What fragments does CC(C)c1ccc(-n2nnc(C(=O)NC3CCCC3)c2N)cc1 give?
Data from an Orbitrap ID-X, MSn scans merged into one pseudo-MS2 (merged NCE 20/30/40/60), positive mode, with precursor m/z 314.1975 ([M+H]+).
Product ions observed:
30-100%: 106.0650; 132.0680; 133.0758; 173.1073; 175.1229; 201.1022; 314.1974 [C17H24N5O+] | 5-30%: 69.0698 [C5H9+]; 79.0541 [C6H7+]; 91.0541 [C7H7+]; 104.0494; 130.0650; 131.0602; 131.0728; 146.0963; 157.0760; 158.0837; 159.0551; 218.1289; 269.1651
